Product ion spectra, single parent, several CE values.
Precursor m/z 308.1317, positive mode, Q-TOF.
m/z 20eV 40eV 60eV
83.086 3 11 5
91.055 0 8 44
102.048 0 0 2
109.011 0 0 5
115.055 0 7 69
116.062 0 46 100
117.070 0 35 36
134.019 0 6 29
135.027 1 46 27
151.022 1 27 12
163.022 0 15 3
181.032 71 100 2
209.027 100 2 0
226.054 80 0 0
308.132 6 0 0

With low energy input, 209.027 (C10H9O3S+) is the prominent product ion; with high energy input, 116.062 (C9H8+) is.
- Identify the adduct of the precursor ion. [M+H]+
- Top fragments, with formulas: 226.054 C10H12NO3S+, 209.027 C10H9O3S+, 181.032 C9H9O2S+, 163.022 C9H7OS+, 151.022 C8H7OS+, 135.027 C8H7S+, 134.019 C8H6S+, 117.070 C9H9+
- What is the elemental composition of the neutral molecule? C16H21NO3S
- Which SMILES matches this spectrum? CC1(NC(=O)C2CCS(=O)(=O)c3ccccc32)CCCC1
